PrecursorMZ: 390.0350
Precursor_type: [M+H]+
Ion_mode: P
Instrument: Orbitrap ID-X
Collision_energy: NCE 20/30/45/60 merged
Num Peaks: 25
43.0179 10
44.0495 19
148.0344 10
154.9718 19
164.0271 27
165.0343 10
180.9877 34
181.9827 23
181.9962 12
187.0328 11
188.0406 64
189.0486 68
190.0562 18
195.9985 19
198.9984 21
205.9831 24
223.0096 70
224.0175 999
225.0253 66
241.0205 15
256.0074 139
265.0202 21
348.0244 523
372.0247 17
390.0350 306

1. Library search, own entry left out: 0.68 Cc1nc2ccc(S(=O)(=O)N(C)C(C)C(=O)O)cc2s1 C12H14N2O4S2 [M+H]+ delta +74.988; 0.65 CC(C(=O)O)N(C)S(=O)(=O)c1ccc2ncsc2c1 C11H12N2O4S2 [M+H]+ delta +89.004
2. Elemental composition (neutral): C14H16ClN3O4S2
3. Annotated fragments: 348.0244 C12H15ClN3O3S2+, 189.0486 C10H9N2S+
4. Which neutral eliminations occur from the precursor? C2H2O (ketene) to 348.0244
5. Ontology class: Benzenoids > Benzene and substituted derivatives > Benzenesulfonamides
6. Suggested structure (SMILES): CC(=O)Nc1nc(C)c(-c2ccc(Cl)c(S(=O)(=O)NCCO)c2)s1
7. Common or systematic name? PIK-93
